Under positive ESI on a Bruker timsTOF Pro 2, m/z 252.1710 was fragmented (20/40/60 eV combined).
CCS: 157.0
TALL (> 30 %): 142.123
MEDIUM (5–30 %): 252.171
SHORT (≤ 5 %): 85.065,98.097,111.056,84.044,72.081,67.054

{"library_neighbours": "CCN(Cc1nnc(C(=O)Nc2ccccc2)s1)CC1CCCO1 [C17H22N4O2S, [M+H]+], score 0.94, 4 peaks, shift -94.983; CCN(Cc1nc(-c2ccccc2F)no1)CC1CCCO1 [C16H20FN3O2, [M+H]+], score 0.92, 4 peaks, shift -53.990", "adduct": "[M+H]+", "candidate_formulas": "C13H21N3O2 (+1.4 ppm), C10H22FN3O3 (-3.2 ppm), C8H22ClN7 (+4.8 ppm), C11H26NO3P (-5.2 ppm), C12H26ClNO2 (-5.9 ppm)", "formula": "C13H21N3O2", "fragments": "142.123 C8H16NO+, 98.097 C6H12N+, 85.065 C5H9O+", "groups": "tertiary amine; pyrimidine", "smiles": "n1c(C)cc(O)nc1C(C)N(C)CC1CCCO1"}
